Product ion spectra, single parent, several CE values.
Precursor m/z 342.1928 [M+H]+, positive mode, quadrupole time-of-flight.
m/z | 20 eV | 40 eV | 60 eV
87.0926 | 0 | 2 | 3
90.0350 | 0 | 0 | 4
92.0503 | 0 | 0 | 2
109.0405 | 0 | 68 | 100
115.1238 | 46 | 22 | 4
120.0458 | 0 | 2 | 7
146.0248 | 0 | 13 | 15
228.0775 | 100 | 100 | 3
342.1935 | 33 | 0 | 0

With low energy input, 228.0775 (C12H10N3O2+) is the prominent product ion; with high energy input, 109.0405 (C5H5N2O+) is.
fragments: 228.0775 C12H10N3O2+, 146.0248 C8H4NO2+, 115.1238 C6H15N2+, 109.0405 C5H5N2O+
formula: C18H23N5O2
smiles: Cc1cc(C(=O)Nc2ccccc2C(=O)N2CCCN(C)CC2)[nH]n1
